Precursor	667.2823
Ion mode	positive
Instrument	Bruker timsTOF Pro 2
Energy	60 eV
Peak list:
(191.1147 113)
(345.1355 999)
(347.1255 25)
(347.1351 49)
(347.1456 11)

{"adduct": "[2M+Na]+", "formula": "C15H22N4O2S", "fragments": "345.1355 C15H22N4NaO2S+"}
